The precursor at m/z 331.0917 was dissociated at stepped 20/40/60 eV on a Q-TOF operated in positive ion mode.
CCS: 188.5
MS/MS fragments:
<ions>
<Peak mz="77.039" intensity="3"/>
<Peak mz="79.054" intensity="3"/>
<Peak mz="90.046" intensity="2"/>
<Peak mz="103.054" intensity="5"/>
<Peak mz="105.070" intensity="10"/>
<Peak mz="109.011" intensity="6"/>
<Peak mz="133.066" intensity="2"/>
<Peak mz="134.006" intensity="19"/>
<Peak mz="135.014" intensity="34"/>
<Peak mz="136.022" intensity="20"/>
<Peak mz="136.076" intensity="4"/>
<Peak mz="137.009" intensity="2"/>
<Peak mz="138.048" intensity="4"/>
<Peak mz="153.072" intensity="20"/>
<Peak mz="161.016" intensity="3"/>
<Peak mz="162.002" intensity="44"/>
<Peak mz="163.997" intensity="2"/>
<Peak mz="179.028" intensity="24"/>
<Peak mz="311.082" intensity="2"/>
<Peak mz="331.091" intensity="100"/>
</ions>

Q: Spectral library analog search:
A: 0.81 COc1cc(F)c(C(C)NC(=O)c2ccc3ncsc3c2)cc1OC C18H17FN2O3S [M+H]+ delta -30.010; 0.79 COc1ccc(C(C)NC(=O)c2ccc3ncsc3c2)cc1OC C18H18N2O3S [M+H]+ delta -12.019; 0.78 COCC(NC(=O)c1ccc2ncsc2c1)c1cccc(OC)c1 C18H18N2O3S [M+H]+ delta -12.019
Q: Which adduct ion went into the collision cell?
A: [M+H]+
Q: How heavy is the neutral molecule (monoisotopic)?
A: 330.0838
Q: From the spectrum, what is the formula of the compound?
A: C17H15FN2O2S
Q: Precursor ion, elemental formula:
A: C17H16FN2O2S+
Q: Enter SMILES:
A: COc1cccc(C(CF)NC(=O)c2ccc3ncsc3c2)c1
